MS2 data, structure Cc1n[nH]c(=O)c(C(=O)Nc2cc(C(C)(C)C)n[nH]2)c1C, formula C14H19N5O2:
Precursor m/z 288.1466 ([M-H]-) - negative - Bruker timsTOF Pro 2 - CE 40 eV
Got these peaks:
164.0828; 100 C8H10N3O- | 123.0560; 19 C6H7N2O- | 149.0590; 13 | 148.0516; 10 C7H6N3O- | 138.1034; 10 C7H12N3-
Ion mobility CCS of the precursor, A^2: 174.4
